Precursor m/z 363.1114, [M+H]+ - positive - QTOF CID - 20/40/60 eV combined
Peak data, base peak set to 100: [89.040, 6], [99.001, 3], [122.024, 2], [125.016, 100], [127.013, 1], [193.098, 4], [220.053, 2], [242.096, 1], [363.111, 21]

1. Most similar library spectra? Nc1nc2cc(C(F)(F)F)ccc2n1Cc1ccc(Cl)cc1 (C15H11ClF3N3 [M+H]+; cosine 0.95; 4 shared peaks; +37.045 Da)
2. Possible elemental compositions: C18H19ClN2O4 (+2.2 ppm), C16H24ClO5P (-2.4 ppm), C12H17F2N6O3P (-7.3 ppm), C13H17ClF2N6O2 (-7.8 ppm); 115 CHNOPSFCl formulas within 10 ppm
3. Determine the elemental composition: C18H19ClN2O4
4. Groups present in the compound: carboxylic acid, amide, benzene ring, pyridine, aryl chloride
5. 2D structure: CC(C)C(NC(=O)c1ccc(=O)n(Cc2ccccc2Cl)c1)C(=O)O
